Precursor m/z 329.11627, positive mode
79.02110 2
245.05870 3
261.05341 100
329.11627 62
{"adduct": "[M+H]+", "neutral_mass": "328.1091", "candidate_formulas": "C17H17ClN4O (-0.3 ppm), C20H18F2S (-2.2 ppm), C22H16O3 (-2.9 ppm), C15H21FN2OS2 (+3.2 ppm), C13H23F2O3PS (+5.0 ppm); 34 CHNOPSFCl formulas within 5 ppm", "formula": "C17H17ClN4O", "smiles": "CN1C(=O)c2ccccc2N(C2CCCC2)c2nc(Cl)ncc21", "instrument": "Orbitrap ID-X", "collision_energy": "NCE 20"}
